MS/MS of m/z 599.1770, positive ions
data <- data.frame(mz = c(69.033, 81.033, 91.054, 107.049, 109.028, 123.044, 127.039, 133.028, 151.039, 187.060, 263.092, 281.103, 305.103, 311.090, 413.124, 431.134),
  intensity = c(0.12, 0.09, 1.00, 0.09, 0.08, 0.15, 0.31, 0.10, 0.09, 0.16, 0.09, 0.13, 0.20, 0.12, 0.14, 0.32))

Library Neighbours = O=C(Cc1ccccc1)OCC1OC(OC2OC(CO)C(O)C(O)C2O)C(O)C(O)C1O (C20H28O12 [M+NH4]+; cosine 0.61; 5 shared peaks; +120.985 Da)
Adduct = [M+H]+
Formula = C30H30O13
Diagnostic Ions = 91.054 = benzyl/tropylium
Class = Saccharolipids
Np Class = Shikimates and Phenylpropanoids > Phenylethanoids (C6-C2) > Phenylethanoids
Smiles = OC1(CC(=O)OC2OC(COC(=O)CC3(O)C=CC(=O)C=C3)C(O)C(O)C2OC(=O)Cc2ccccc2)C=CC(=O)C=C1
Name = Jacaglabroside b
Reported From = Jacaranda glabra
Instrument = Orbitrap ID-X
Collision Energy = NCE 15/20/60 merged
